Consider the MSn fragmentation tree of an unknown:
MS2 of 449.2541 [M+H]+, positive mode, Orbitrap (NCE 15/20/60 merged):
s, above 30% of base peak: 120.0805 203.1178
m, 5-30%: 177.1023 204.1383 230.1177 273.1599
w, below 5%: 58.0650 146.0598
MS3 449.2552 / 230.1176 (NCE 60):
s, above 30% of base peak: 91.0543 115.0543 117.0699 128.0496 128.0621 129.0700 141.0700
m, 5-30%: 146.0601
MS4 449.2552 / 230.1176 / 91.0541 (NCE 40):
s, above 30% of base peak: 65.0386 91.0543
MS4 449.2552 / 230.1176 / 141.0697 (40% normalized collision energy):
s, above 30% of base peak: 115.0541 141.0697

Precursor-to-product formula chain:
C26H33N4O3+, minus C12H17N3O gives C14H16NO2+, minus C7H9NO2 gives C7H7+
C26H33N4O3+, minus C12H17N3O gives C14H16NO2+, minus C3H7NO2 gives C11H9+
Give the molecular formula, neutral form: C26H32N4O3. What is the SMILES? C12CCOCC1C(c1ccccc1)CN2C(=O)NC(C)c1ccc(NC(=O)NC2CC2)cc1.
